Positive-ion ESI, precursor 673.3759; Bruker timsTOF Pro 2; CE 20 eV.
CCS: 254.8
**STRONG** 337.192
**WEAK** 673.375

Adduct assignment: [2M+H]+. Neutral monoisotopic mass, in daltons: 336.1838. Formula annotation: C21H24N2O2. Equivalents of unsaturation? 11.
